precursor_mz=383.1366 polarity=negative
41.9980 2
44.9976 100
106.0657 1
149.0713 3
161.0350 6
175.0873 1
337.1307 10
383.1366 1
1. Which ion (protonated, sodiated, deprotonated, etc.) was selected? [M+HCOO]-
2. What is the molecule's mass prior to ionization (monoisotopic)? 338.1379
3. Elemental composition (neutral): C18H18N4O3
4. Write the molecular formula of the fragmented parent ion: C19H19N4O5-
5. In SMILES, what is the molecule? c1ccoc1-c1ccc(=O)n(CCNC(=O)Nc2cccc(C)c2)n1
6. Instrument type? Orbitrap ID-X
7. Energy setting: 15% (normalized)
